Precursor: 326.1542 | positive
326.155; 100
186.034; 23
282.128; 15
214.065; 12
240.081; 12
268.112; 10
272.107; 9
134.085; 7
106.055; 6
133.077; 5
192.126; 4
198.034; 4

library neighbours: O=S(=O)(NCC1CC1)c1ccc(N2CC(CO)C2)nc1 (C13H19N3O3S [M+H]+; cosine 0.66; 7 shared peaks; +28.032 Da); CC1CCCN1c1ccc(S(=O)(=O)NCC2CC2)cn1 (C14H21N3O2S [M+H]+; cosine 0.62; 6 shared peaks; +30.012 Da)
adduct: [M+H]+
candidate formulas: C13H17F2N7O (+2.0 ppm), C13H28NO4PS (-2.3 ppm), C15H23N3O3S (+2.8 ppm), C9H24N7O2PS (+6.0 ppm); 36 CHNOPSFCl formulas within 10 ppm
formula: C15H23N3O3S
groups: sulfonamide, pyridine
smiles: CC1CN(c2ccc(S(=O)(=O)NCC3CC3)cn2)CCCO1
instrument: Bruker timsTOF Pro 2
collision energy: 20/40/60 eV combined
ccs: 182.7
